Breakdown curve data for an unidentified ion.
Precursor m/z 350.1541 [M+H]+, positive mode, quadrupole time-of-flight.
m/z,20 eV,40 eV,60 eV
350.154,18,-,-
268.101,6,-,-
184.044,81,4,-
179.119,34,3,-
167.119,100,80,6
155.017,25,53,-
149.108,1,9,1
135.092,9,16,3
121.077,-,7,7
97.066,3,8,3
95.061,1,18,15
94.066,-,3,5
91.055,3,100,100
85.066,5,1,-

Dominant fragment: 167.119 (C9H15N2O+) at low energy, 91.055 (C7H7+) at high energy.
1. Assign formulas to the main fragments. 184.044 C8H10NO2S+; 179.119 C10H15N2O+; 167.119 C9H15N2O+; 155.017 C7H7O2S+; 135.092 C8H11N2+; 95.061 C5H7N2+; 91.055 C7H7+
2. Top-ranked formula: C17H23N3O3S
3. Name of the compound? 2-methyl-N-{[(2R,3S)-2-(1-methyl-1H-pyrazol-4-yl)oxan-3-yl]methyl}benzene-1-sulfonamide
4. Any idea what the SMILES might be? Cc1ccccc1S(=O)(=O)NCC1CCCOC1c1cnn(C)c1
